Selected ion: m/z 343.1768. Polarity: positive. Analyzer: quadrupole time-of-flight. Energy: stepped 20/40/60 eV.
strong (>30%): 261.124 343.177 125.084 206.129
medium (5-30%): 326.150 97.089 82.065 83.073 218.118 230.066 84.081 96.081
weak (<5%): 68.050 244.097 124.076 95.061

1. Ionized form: [M+H]+
2. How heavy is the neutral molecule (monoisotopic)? 342.1692
3. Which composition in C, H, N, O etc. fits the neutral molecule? C18H22N4O3
4. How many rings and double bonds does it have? 10
5. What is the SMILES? Cc1cnn(CC2CCCN2C(=O)COc2ccc(C(N)=O)cc2)c1
